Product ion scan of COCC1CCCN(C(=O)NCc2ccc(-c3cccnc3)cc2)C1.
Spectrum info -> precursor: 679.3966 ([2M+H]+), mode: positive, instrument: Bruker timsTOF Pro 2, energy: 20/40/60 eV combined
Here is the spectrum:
340.2021 100 C20H26N3O2+
211.0865 20 C13H11N2O+
130.1229 12 C7H16NO+
168.0812 7 C12H10N+
156.1018 4 C8H14NO2+
98.0964 4 C6H12N+
